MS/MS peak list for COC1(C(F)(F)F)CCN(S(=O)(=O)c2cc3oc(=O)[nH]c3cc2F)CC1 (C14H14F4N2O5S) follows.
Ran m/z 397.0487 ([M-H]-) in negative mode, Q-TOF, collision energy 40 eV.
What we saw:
m/z | 151.0074 | 167.0024 | 214.9691 | 397.0478
I(rel) | 100.0 | 6.7 | 8.0 | 54.7
Ion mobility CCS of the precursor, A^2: 179.0
